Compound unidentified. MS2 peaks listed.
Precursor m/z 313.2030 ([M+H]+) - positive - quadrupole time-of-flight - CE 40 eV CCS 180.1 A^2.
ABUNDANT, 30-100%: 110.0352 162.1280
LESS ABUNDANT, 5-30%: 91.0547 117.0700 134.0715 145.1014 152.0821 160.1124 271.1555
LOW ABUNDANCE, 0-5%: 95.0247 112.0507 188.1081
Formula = C18H24N4O
Groups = amide, aniline nitrogen, benzene ring, piperidine, pyrazole
Smiles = CC(C)n1ncc(C(=O)N2CCCC(c3ccccc3)C2)c1N
